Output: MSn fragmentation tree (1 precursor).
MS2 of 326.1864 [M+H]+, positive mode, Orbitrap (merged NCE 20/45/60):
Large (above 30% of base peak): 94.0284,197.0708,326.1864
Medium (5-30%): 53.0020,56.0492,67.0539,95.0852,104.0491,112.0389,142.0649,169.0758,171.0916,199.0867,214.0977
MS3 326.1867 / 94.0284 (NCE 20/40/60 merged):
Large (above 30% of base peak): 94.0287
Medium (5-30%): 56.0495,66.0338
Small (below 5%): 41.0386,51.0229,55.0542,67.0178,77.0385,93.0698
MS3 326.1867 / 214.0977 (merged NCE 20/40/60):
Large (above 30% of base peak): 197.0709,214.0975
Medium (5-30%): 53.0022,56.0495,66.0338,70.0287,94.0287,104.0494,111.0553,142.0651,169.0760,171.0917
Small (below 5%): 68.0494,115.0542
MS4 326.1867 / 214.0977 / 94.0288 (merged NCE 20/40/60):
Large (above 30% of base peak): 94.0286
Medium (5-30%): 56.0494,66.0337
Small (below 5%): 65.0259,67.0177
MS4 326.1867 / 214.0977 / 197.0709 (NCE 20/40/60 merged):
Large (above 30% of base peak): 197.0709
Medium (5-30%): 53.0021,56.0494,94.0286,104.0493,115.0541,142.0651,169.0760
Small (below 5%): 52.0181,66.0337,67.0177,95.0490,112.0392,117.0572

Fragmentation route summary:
C19H24N3O2+, minus C7H12O gives C12H12N3O+, minus H3N gives C12H9N2O+
- What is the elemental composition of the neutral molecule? C19H23N3O2
- SMILES: Cc1nc(-c2ccccc2)ncc1C(=O)NC1CCC(CO)CC1
